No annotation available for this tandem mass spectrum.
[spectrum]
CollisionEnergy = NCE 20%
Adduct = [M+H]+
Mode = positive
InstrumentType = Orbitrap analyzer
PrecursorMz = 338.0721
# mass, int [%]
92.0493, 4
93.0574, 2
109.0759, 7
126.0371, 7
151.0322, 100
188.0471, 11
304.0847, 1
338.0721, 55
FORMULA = C15H16ClN3O2S
SMILES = COc1cc(NC(=S)NCc2cccnc2)c(OC)cc1Cl
